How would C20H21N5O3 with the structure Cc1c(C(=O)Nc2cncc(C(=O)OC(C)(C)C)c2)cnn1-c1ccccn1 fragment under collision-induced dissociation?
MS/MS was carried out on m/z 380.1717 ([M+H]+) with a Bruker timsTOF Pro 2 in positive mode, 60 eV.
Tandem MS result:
m/z  RelativeIntensity
78.0339  45
119.0608  3
130.0656  2
131.0614  8
139.0512  5
140.0347  2
145.0402  29
158.0719  3
165.0298  5
186.0668  100
Collision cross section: 206.4
